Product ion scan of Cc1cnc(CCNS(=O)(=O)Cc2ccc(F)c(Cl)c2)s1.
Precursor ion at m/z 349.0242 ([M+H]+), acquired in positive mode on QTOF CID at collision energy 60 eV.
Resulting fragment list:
83.030 / 2.0%; 107.030 / 16.4% <C7H4F+>; 108.038 / 9.1% <C7H5F+>; 114.038 / 3.2% <C5H8NS+>; 116.991 / 5.6%; 143.006 / 100.0% <C7H5ClF+>
CCS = 173.4
